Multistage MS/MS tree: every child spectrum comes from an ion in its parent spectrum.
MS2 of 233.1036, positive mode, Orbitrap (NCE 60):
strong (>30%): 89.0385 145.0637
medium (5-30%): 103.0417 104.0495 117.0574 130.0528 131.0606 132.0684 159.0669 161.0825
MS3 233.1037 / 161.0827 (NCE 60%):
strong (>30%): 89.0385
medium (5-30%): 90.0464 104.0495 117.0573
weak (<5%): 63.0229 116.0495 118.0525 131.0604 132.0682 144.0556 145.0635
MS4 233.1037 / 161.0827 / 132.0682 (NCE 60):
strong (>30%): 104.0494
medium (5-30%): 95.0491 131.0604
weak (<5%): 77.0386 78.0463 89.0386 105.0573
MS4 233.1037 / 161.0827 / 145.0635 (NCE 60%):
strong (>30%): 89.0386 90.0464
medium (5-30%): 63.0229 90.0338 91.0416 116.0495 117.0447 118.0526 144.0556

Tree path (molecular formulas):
C11H13N4O2+, minus C3H4O2 gives C8H9N4+, minus HN2 gives C8H8N2+
C11H13N4O2+, minus C3H4O2 gives C8H9N4+, minus H2N gives C8H7N3+
What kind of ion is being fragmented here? [M+H]+. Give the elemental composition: C11H12N4O2. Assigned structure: CCOC(=O)NNc1nncc2ccccc12. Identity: todralazine.
